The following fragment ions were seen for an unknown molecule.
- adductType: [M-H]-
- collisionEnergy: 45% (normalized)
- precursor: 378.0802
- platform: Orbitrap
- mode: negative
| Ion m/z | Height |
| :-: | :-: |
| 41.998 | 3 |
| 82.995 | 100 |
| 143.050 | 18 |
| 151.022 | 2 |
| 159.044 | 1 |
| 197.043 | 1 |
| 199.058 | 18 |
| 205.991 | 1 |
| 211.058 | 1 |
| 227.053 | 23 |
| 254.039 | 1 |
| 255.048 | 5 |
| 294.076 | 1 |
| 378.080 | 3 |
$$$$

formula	C21H17NO4S
smiles	C1(=O)C(=O)N(Cc2ccco2)C(c2cccs2)C1=C(O)c1ccc(C)cc1
